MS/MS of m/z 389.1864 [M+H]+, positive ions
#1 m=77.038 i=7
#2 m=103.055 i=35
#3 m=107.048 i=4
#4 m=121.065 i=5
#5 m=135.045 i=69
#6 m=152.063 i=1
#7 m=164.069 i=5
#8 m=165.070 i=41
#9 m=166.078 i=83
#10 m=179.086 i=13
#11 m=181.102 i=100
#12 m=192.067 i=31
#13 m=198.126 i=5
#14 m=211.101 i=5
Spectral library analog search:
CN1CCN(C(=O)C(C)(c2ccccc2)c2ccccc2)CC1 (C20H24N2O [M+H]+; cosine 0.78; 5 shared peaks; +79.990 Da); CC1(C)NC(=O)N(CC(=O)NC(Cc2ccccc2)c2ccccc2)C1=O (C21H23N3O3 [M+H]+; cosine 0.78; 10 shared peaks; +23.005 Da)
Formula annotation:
C24H24N2O3
Formula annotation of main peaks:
192.067 C10H10NO3+; 181.102 C14H13+; 179.086 C14H11+; 135.045 C8H7O2+; 103.055 C8H7+
Identify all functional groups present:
amide; methoxy; benzene ring
Predicted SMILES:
COc1cccc(C(=O)NCC(=O)NC(Cc2ccccc2)c2ccccc2)c1
Instrument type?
Bruker timsTOF Pro 2
Collision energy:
20/40/60 eV combined
CCS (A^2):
206.8
